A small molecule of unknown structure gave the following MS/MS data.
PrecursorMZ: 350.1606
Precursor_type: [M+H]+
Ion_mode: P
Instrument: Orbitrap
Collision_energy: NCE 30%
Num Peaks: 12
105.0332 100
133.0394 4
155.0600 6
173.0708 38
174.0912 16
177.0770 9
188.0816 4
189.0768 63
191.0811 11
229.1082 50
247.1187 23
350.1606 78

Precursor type [M+H]+; M(neutral) = 350.1606 - 1.0073 = 349.1533 Da.
Against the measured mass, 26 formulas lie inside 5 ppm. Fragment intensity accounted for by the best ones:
C19H27NOS2 -0.2 ppm, 78%
C19H19N5O2 -1.6 ppm, 100%
C10H21FN9O2P -1.9 ppm, 98%
C11H21ClFN9O -2.4 ppm, 69%
C16H20FN5O3 -4.9 ppm, 100%
Parsimony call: C19H19N5O2 (-1.6 ppm, RDBE 13) beats C16H20FN5O3, which covers the fragments equally but needs more heteroatom kinds.
Explaining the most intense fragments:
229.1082 C12H13N4O+, loss of C7H7NO
189.0768 C9H9N4O+, loss of C10H11NO
188.0816 C10H10N3O+, loss of C9H10N2O
177.0770 C8H9N4O+, loss of C11H11NO
174.0912 C11H12NO+, loss of C8H8N4O
173.0708 C10H9N2O+, loss of C9H11N3O
155.0600 C10H7N2+, loss of C9H13N3O2
105.0332 C7H5O+, loss of C12H15N5O; benzoyl
Pieces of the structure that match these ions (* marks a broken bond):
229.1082 *C1CCN(c2ncccc2-c2nc(C)no2)C1
188.0816 *C(=O)NC1CCN(c2ncccc2*)C1
177.0770 *N(*)c1ncccc1-c1nc(C)no1
174.0912 *CCC(C*)NC(=O)c1ccccc1
With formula C19H19N5O2, the structure that explains the spectrum is Cc1noc(-c2cccnc2N2CCC(NC(=O)c3ccccc3)C2)n1.
